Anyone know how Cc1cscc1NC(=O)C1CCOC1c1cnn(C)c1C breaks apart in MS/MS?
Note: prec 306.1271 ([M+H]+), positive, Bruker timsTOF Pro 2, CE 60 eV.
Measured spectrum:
tall [>30%]: 112.022 | medium [5-30%]: 78.034 80.050 81.057 85.011 97.011 97.076 108.082 109.076 114.037 121.077 123.094 133.077 135.092 140.017 174.038
CCS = 176.6
